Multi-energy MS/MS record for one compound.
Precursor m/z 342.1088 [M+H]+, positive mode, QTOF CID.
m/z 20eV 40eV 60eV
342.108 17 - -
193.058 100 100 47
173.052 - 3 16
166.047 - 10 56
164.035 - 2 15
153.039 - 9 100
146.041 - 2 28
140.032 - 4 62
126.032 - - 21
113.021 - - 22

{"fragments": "193.058 C10H7F2N2+; 113.021 C6H3F2+", "formula": "C15H17F2N3O2S", "smiles": "CN(Cc1ccn(-c2ccc(F)cc2F)n1)C1CCS(=O)(=O)C1", "name": "3-({[1-(2,4-difluorophenyl)-1H-pyrazol-3-yl]methyl}(methyl)amino)-1lambda6-thiolane-1,1-dione"}
